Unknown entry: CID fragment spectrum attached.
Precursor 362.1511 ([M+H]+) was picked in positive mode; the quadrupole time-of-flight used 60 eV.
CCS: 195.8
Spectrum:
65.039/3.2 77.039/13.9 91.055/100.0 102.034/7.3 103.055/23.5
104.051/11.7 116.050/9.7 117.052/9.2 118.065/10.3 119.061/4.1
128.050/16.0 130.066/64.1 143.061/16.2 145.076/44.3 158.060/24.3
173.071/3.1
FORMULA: C21H19N3O3
NAME: N-(4-cyanophenyl)-N-(2-methoxyethyl)-3-(4-methylphenyl)-1,2-oxazole-5-carboxamide
SMILES: COCCN(C(=O)c1cc(-c2ccc(C)cc2)no1)c1ccc(C#N)cc1
